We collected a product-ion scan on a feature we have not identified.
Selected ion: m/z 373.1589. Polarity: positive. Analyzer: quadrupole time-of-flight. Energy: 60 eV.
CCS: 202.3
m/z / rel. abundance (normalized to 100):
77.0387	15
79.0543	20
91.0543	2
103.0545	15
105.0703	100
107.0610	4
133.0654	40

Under [M+H]+, neutral M equals 373.1589 - 1.0073 = 372.1516 Da.
Formula: C20H24N2O3S, +2.3 ppm, RDBE 10 (one of 94 candidates at 10 ppm).
Taking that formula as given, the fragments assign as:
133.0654 C9H9O+, loss of C11H16N2O2S
105.0703 C8H9+, loss of C12H16N2O3S
103.0545 C8H7+, loss of C12H18N2O3S
79.0543 C6H7+, loss of C14H18N2O3S
77.0387 C6H5+, loss of C14H20N2O3S; phenyl
Rough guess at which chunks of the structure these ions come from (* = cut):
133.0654 *C(=O)c1cc(C)ccc1C
105.0703 *c1cc(C)ccc1C
103.0545 *c1cc(C)ccc1C
79.0543 *c1ccc(*)cc1
Best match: Cc1ccc(C)c(C(=O)Nc2ccc(S(=O)(=O)NC3CCCC3)cc2)c1 [C20H24N2O3S]
